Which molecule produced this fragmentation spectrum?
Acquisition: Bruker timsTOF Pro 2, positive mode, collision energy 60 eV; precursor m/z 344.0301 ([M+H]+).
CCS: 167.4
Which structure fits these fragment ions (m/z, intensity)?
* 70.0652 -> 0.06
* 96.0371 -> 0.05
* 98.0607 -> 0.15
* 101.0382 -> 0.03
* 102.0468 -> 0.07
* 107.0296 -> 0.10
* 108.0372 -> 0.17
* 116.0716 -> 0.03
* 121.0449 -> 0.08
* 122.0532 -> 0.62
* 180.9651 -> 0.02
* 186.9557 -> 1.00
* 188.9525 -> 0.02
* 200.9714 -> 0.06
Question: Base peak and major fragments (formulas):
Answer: 186.9557 C7H5BrF+; 122.0532 C8H7F+; 108.0372 C7H5F+
Question: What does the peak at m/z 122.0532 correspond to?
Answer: C8H7F+
Question: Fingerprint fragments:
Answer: 70.0652 = pyrrolinium (proline/pyrrolidine immonium)
Question: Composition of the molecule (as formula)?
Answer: C14H15BrFNO3
Question: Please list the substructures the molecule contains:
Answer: carboxylic acid; amide; benzene ring; pyrrolidine; aryl fluoride; aryl bromide
Question: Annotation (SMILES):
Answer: Brc1ccc(CCC(=O)N2CCC(C(=O)O)C2)c(F)c1
